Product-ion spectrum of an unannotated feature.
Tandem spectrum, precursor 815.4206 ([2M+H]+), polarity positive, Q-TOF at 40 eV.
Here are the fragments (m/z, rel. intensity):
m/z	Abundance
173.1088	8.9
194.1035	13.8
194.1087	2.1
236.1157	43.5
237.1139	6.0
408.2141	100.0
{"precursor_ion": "C42H51N14O4+", "formula": "C21H25N7O2", "rdbe": "13", "groups": "amide, benzene ring, morpholine, pyrazole", "smiles": "Cc1nn(-c2ccccc2)c(C)c1C1COCCN1C(=O)c1nc2n(n1)CCCN2"}
